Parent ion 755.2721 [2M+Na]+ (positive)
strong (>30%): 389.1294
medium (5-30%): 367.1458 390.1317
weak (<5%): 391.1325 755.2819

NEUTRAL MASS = 366.1403
FORMULA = C15H21F3N2O5
INSTRUMENT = Bruker timsTOF Pro 2
COLLISION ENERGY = 20 eV
CCS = 255.2
